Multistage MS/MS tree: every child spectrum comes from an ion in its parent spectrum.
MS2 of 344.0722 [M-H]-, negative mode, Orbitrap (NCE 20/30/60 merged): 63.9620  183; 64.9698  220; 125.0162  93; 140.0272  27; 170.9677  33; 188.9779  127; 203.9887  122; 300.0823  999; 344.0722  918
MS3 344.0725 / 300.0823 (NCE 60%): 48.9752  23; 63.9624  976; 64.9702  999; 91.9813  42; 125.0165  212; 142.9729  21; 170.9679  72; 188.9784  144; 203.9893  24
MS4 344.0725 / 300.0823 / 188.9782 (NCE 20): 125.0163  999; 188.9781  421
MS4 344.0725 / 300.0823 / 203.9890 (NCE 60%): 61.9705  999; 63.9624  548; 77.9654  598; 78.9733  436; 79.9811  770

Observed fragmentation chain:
C15H19ClNO4S-, minus CO2 gives C14H19ClNO2S-, minus C7H13N gives C7H6ClO2S-
C15H19ClNO4S-, minus CO2 gives C14H19ClNO2S-, minus C7H12 gives C7H7ClNO2S-
1. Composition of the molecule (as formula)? C15H20ClNO4S
2. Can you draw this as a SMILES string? Cc1ccc(Cl)cc1S(=O)(=O)N1CCCC(CCC(=O)O)C1
